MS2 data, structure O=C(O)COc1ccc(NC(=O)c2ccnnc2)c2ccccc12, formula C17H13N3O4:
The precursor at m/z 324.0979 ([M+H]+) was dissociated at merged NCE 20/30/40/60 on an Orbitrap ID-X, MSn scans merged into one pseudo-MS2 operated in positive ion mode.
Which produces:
50.015 : 11; 51.023 : 14; 52.018 : 12
52.031 : 6; 53.026 : 5; 80.037 : 100 (C4H4N2+)
81.045 : 5 (C4H5N2+); 103.054 : 13; 108.032 : 53 (C5H4N2O+)
112.027 : 10; 121.040 : 8; 130.065 : 22 (C9H8N+)
158.060 : 58 (C10H8NO+); 164.050 : 6; 216.066 : 5 (C12H10NO3+)
238.074 : 6; 265.085 : 6; 278.093 : 12 (C16H12N3O2+)
281.092 : 5; 324.098 : 55 (C17H14N3O4+)
